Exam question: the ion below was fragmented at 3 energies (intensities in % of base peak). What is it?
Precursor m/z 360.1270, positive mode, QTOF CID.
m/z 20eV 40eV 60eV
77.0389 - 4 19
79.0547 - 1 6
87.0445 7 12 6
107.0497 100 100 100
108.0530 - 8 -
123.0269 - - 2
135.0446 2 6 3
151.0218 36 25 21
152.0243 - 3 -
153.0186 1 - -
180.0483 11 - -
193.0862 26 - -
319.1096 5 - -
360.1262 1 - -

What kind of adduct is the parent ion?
[M+H]+
What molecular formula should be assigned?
C19H21NO4S
Structure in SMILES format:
O=C(O)CCCOc1ccc(CNC(=O)c2cc3c(s2)CCC3)cc1
Record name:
4-{4-[({4H,5H,6H-cyclopenta[b]thiophen-2-yl}formamido)methyl]phenoxy}butanoic acid
